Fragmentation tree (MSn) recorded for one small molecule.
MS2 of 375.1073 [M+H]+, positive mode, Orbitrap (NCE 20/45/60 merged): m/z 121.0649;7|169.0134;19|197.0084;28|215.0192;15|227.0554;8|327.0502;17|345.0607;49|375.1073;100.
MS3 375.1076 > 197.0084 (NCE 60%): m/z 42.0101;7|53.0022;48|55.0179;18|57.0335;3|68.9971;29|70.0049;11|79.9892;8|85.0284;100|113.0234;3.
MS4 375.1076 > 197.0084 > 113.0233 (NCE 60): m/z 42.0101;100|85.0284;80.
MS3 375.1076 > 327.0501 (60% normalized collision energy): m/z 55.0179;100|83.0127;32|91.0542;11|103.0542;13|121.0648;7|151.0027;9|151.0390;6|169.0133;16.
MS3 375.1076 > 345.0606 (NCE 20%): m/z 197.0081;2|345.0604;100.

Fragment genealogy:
C19H19O8+ -(C2H8O)-> C17H11O7+
C19H19O8+ -(C2H6)-> C17H13O8+
{"formula": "C19H18O8", "class": "O-methylated flavonoids", "np_class": "Shikimates and Phenylpropanoids; Flavonoids", "name": "Skullcapflavone II", "smiles": "COc1cccc(O)c1-c1cc(=O)c2c(O)c(OC)c(OC)c(OC)c2o1"}
